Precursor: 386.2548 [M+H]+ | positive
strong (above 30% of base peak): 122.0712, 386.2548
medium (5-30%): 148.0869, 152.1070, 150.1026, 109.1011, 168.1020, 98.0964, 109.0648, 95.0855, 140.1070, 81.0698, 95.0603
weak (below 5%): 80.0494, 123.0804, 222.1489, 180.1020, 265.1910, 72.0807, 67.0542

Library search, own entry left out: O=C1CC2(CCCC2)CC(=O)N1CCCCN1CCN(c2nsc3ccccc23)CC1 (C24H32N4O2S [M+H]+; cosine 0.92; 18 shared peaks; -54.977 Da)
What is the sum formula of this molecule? C21H31N5O2
Precursor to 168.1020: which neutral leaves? C12H18N4
Substructure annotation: imide, tertiary amine, piperazine, pyrimidine
Compound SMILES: O=C1CC2(CCCC2)CC(=O)N1CCCCN1CCN(c2ncccn2)CC1
Compound: buspirone
MS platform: Orbitrap ID-X
Energy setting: stepped or merged NCE 15/20/45/60
